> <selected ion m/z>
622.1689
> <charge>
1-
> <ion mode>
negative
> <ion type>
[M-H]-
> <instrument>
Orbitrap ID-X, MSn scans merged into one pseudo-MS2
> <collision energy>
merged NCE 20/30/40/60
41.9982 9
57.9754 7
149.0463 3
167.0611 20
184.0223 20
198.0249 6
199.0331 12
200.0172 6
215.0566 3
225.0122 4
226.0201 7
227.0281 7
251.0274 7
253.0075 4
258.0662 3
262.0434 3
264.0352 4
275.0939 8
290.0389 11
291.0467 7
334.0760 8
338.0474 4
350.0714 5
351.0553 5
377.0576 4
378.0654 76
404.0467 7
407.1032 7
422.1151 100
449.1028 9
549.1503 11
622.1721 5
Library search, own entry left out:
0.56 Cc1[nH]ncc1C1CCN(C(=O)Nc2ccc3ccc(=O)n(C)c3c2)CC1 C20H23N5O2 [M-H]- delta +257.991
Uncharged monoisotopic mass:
623.1762
What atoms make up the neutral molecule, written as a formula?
C29H27F2N7O5S
Detected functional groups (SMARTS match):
methoxy; tertiary amine; urea; benzene ring; thiophene; pyrimidine; aryl fluoride
Deduced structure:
CONC(=O)Nc1ccc(-c2sc3c(c2CN(C)C)c(=O)n(-c2ccc(OC)nn2)c(=O)n3Cc2c(F)cccc2F)cc1
What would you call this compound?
Relugolix
